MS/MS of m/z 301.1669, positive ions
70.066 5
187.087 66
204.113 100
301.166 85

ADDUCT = [M+H]+
CANDIDATE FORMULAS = C16H20N4O2 (+3.3 ppm), C9H17FN10O (+8.5 ppm), C11H18F2N8 (-8.7 ppm); 24 CHNOPSFCl formulas within 10 ppm
FORMULA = C16H20N4O2
FRAGMENTS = 204.113 C11H14N3O+; 187.087 C11H11N2O+; 70.066 C4H8N+
NAME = N-[1-(1-oxo-1,2-dihydrophthalazin-2-yl)propan-2-yl]pyrrolidine-2-carboxamide
SMILES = CC(Cn1ncc2ccccc2c1=O)NC(=O)C1CCCN1
INSTRUMENT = Bruker timsTOF Pro 2
COLLISION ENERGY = 20 eV
CCS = 169.6
